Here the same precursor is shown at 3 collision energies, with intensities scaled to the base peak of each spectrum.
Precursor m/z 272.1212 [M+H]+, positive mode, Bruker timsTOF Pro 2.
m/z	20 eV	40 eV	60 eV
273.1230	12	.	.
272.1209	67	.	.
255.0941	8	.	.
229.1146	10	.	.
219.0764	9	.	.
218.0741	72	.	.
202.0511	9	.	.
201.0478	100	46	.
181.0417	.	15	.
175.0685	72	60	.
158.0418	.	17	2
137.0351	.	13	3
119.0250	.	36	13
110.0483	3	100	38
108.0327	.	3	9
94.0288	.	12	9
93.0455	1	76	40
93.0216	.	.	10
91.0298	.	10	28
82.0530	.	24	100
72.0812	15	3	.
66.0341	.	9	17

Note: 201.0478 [C8H7F2N2O2+] is the top peak at low CE, replaced by 82.0530 [C4H6N2+] once the energy is high.
1. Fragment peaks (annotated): 218.0741 C8H10F2N3O2+, 201.0478 C8H7F2N2O2+, 181.0417 C8H6FN2O2+, 175.0685 C7H9F2N2O+, 158.0418 C7H6F2NO+, 137.0351 C6H5N2O2+, 94.0288 C5H4NO+, 82.0530 C4H6N2+
2. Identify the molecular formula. C12H15F2N3O2
3. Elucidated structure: O=C(NCC1CC1)Nc1cccc(OCC(F)F)n1
4. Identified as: 3-(cyclopropylmethyl)-1-[6-(2,2-difluoroethoxy)pyridin-2-yl]urea
